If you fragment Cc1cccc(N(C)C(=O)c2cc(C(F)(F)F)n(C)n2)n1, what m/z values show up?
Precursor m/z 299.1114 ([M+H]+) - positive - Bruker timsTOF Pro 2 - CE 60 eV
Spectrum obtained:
<peaks>
  <Peak mz="177.0273" intensity="1000" ann="C6H4F3N2O+"/>
  <Peak mz="190.0591" intensity="142" ann="C7H7F3N3+"/>
  <Peak mz="80.0374" intensity="132" ann="C4H4N2+"/>
  <Peak mz="102.0157" intensity="104"/>
  <Peak mz="163.0482" intensity="93"/>
  <Peak mz="101.0203" intensity="73"/>
  <Peak mz="99.0358" intensity="71"/>
  <Peak mz="129.0262" intensity="66" ann="C5H3F2N2+"/>
</peaks>
